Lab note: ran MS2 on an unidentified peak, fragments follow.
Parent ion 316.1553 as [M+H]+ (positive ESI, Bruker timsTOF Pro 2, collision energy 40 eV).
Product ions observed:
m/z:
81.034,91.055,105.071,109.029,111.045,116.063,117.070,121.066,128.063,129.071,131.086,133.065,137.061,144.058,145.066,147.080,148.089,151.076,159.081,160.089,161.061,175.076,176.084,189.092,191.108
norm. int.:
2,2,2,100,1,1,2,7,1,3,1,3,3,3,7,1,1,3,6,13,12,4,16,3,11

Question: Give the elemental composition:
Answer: C18H21NO4
Question: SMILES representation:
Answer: COc1cc(CC2CN(C(=O)c3occc3C)C2)cc(OC)c1
Question: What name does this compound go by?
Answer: 3-[(3,5-dimethoxyphenyl)methyl]-1-(3-methylfuran-2-carbonyl)azetidine
